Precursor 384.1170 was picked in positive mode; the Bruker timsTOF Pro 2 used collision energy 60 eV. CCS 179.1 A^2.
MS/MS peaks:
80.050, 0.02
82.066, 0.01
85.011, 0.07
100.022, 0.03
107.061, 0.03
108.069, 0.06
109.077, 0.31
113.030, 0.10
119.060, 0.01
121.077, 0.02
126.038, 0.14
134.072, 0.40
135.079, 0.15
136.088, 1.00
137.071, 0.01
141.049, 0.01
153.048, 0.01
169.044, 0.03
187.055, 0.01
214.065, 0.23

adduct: [M+H]+
formula: C15H21N5O3S2
smiles: Cc1ncc(CCNC(=O)C2c3cnn(C)c3CCN2S(C)(=O)=O)s1
